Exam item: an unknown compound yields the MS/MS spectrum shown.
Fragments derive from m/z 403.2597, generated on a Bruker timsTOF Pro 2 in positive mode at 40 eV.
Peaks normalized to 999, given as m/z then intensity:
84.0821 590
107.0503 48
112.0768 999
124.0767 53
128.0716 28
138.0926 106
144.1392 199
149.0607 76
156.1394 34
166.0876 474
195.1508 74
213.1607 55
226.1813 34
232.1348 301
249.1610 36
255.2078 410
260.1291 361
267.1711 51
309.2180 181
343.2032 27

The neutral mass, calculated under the [M+H]+ assumption, is 403.2597 - 1.0073 = 402.2524 Da.
Tolerance 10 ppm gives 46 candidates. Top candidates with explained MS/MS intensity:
C23H34N2O4 +1.4 ppm, 100%
C17H35N6O3P +4.0 ppm, 93%
C19H30N8O2 +8.1 ppm, 100%
Tie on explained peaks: C23H34N2O4 vs C19H30N8O2. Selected C23H34N2O4 at +1.4 ppm, RDBE 8.
How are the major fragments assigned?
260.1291 C15H18NO3+, loss of C8H17NO
255.2078 C14H27N2O2+, loss of C9H8O2
232.1348 C14H18NO2+, loss of C9H17NO2
166.0876 C9H12NO2+, loss of C14H23NO2
144.1392 C8H18NO+, loss of C15H17NO3
112.0768 C6H10NO+, loss of C17H25NO3
84.0821 C5H10N+, loss of C18H25NO4; tetrahydropyridinium (piperidine type)
Rough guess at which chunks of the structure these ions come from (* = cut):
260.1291 *C(=O)C1CCCN(C(=O)CCOc2ccccc2)C1
255.2078 *N1CCCC(C(=O)N2CCC(OC(C)C)CC2)C1
232.1348 *C1CCCN(C(=O)CCOc2ccccc2)C1
166.0876 *CCC(=O)N1CCCC(C(*)=O)C1
Everything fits CC(C)OC1CCN(C(=O)C2CCCN(C(=O)CCOc3ccccc3)C2)CC1, a C23H34N2O4 molecule.
